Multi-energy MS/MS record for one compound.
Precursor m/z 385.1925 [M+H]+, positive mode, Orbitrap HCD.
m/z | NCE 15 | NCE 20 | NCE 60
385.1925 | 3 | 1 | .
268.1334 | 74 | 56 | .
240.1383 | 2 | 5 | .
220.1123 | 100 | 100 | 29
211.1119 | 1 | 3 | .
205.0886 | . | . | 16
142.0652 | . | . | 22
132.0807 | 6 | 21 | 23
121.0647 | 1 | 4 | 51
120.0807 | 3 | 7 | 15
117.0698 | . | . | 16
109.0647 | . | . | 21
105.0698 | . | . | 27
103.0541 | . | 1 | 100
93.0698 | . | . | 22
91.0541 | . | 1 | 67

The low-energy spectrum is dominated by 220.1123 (C16H14N+), the high-energy spectrum by 103.0541 (C8H7+).
Neutral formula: C25H24N2O2
Structure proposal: Cc1ccccc1OCC(=O)NCC(c1ccccc1)c1c[nH]c2ccccc12
